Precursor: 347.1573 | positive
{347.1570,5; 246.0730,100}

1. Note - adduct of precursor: [M+H]+
2. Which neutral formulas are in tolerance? C19H20F2N2O2 (+2.1 ppm), C9H27ClN8S2 (+3.4 ppm), C22H19FN2O (+5.4 ppm); 67 CHNOPSFCl formulas within 10 ppm
3. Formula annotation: C19H20F2N2O2
4. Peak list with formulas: 246.0730 C14H10F2NO+
5. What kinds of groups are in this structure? amide; aniline nitrogen; benzene ring; aryl fluoride
6. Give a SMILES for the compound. O=C(NC1CCOCC1)c1ccc(NCc2cccc(F)c2F)cc1
7. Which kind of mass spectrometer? Bruker timsTOF Pro 2
8. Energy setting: 20 eV
9. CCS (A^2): 188.1
